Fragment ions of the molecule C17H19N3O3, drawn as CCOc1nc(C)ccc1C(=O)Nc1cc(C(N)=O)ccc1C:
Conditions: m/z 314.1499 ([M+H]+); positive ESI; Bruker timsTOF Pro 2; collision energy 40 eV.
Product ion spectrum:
m/z 105.0351 4, 108.0425 4, 109.0479 3, 136.0400 100, 136.0767 3, 137.0347 4, 137.0474 3, 164.0736 9, 178.0659 5, 182.0837 7, 195.0930 3, 224.0958 2, 225.0997 2, 225.1106 5, 251.0808 2.
CCS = 181.8
